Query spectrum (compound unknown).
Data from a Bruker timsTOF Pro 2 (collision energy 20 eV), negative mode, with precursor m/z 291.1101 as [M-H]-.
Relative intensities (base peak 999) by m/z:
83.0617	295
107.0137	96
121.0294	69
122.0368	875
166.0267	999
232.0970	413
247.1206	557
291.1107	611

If [M-H]- is correct, the neutral compound is 291.1101 + 1.0073 = 292.1174 Da.
Formula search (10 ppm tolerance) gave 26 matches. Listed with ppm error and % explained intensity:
C13H16N4O4 +0.8 ppm, 100%
C10H17FN4O5 -3.2 ppm, 100%
C8H17ClN8O2 +3.7 ppm, 100%
C11H21N2O5P -4.9 ppm, 100%
Tie-break: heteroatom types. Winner C13H16N4O4 (+0.8 ppm, RDBE 8); runner-up C10H17FN4O5 needs more element kinds.
Main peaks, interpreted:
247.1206 C12H15N4O2-, loss of carbon dioxide (CO2)
122.0368 C5H4N3O-, loss of C8H11NO3
121.0294 C7H5O2-, loss of C6H10N4O2
107.0137 C6H3O2-, loss of C7H12N4O2
Fragment-to-structure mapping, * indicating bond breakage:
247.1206 *c1ccc(OCc2nnnn2CCC)c(OC)c1
Solution: 3-methoxy-4-[(1-propyl-1H-1,2,3,4-tetrazol-5-yl)methoxy]benzoic acid (C13H16N4O4), SMILES CCCn1nnnc1COc1ccc(C(=O)O)cc1OC.
